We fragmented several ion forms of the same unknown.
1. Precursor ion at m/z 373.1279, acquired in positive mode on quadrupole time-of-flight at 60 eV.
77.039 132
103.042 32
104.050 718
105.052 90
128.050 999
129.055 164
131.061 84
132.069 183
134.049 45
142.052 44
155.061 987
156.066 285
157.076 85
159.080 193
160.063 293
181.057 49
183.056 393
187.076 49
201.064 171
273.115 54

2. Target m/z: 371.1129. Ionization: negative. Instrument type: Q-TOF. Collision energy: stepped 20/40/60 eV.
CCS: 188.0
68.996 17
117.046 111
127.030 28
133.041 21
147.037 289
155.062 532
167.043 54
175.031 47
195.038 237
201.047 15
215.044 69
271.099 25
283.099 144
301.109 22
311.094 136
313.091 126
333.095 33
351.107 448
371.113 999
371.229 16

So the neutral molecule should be 372.1206 from 373.1279 as [M+H]+; 372.1202 from 371.1129 as [M-H]-.
FORMULA: C19H15F3N4O
FRAGMENTS: from the [M-H]- precursor, 351.107 C19H13F2N4O-; 283.099 C18H11N4-; 195.038 C9H5F2N2O-; 155.062 C10H7N2-; 147.037 C8H4FN2-
SMILES: O=C(Nc1ccccc1NCC(F)(F)F)c1cnc(-c2ccccc2)nc1
NAME: 2-phenyl-N-{2-[(2,2,2-trifluoroethyl)amino]phenyl}pyrimidine-5-carboxamide
